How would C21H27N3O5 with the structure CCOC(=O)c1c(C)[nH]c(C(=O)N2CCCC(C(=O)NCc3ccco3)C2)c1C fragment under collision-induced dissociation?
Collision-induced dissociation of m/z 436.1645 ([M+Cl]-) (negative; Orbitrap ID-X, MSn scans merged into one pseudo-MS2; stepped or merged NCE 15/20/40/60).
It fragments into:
BEGIN PEAKS
[400.1874, 100%] (C21H26N3O5-)
[209.0923, 24%] (C10H13N2O3-)
[166.0866, 13%] (C9H12NO2-)
[137.0713, 4%]
[41.9980, 4%] (CNO-)
[181.0608, 3%]
[94.0655, 2%] (C6H8N-)
[96.0448, 2%] (C5H6NO-)
[207.1127, 2%]
END PEAKS
